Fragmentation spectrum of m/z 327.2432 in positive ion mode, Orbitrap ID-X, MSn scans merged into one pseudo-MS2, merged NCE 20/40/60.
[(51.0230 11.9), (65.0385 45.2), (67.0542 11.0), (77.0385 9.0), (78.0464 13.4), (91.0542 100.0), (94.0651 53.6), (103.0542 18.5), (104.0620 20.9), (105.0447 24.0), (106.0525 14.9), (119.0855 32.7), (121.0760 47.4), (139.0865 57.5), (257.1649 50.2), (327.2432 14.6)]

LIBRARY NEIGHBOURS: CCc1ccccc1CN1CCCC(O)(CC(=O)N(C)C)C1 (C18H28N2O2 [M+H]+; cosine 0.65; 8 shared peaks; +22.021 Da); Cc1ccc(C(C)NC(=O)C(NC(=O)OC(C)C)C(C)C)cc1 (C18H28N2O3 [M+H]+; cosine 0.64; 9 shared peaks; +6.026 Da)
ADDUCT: [M+H]+
FORMULA: C21H30N2O
FRAGMENTS: 257.1649 C16H21N2O+, 139.0865 C7H11N2O+, 121.0760 C7H9N2+, 119.0855 C9H11+, 105.0447 C6H5N2+, 104.0620 C8H8+, 94.0651 C6H8N+, 91.0542 C7H7+
CLASS: Organic oxygen compounds > Organooxygen compounds > Ethers
SMILES: CCC(CC)Nc1cc(C)nc(Oc2c(C)cc(C)cc2C)c1C
